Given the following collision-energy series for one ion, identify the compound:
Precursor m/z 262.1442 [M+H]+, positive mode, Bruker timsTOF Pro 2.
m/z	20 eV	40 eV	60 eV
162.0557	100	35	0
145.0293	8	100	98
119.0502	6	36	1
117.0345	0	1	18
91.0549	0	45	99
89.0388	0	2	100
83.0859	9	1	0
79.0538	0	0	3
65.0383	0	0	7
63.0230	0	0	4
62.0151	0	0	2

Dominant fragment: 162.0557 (C9H8NO2+) at low energy, 89.0388 (C7H5+) at high energy.
State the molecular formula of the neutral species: C15H19NO3. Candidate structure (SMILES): CCC(C)(CCO)NC(=O)c1coc2ccccc12.
